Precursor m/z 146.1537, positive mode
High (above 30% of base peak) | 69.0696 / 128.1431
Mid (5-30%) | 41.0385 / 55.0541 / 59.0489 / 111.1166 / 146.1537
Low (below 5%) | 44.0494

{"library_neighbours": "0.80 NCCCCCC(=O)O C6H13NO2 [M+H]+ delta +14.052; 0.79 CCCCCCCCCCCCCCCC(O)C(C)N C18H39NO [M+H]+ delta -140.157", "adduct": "[M+H]+", "candidate_formulas": "C8H19NO (-1.7 ppm)", "formula": "C8H19NO", "precursor_ion": "C8H20NO+", "fragments": "128.1431 C8H18N+, 111.1166 C8H15+, 69.0696 C5H9+, 59.0489 C3H7O+, 55.0541 C4H7+, 41.0385 C3H5+", "neutral_losses": "H2O (water) to 128.1431", "name": "heptaminol", "smiles": "CC(N)CCCC(C)(C)O", "instrument": "Orbitrap ID-X, MSn scans merged into one pseudo-MS2", "collision_energy": "stepped or merged NCE 15/20/40/60"}
